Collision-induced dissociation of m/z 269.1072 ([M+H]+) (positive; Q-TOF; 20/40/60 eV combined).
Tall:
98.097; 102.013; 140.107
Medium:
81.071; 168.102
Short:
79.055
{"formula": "C11H16N4O2S", "smiles": "CC(=O)NC(C(=O)Nc1nncs1)C1CCCC1", "name": "2-cyclopentyl-2-acetamido-N-(1,3,4-thiadiazol-2-yl)acetamide"}
